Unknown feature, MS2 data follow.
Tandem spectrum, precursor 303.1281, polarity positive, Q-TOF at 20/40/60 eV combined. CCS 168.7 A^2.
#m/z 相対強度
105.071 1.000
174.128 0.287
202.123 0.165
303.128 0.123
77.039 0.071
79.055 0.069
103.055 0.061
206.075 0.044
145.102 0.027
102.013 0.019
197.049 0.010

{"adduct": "[M+H]+", "neutral_mass": "302.1201", "diagnostic_ions": "77.039 = phenyl", "formula": "C15H18N4OS", "rdbe": "9", "smiles": "Cc1cccc(CN(CC(=O)Nc2nncs2)C2CC2)c1"}
